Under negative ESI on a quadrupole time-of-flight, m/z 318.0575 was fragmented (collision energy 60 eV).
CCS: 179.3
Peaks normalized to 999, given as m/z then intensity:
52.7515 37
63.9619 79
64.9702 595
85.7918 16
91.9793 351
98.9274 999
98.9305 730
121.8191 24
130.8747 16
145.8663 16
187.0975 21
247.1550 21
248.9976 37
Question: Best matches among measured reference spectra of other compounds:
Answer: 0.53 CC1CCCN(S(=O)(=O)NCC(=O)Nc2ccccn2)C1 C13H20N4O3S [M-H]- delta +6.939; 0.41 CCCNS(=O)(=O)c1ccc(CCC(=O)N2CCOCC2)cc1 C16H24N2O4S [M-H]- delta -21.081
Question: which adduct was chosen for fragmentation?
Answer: [M-H]-
Question: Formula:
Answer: C13H18ClNO4S
Question: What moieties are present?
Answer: carboxylic acid, sulfonamide, benzene ring, aryl chloride
Question: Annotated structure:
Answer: CC(C)c1ccc(Cl)c(S(=O)(=O)N(C)C(C)C(=O)O)c1
